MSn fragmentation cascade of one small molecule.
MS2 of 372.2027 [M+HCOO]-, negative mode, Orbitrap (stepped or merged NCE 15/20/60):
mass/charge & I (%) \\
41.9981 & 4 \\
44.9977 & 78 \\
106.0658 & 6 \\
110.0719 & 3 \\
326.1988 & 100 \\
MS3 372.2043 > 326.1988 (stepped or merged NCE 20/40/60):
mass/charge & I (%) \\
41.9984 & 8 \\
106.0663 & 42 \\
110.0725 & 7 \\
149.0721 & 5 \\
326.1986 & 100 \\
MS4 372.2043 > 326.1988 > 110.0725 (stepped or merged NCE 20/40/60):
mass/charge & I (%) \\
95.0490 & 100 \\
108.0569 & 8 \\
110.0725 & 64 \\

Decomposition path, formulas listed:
C19H26N5O3- -(CH2O2)-> C18H24N5O- -(C13H16N2O)-> C5H8N3-
- Predicted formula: C18H25N5O
- Structural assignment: c1ncc(C(=O)NC2CCCN(c3cc(C)nn3C)C2)cc1CC
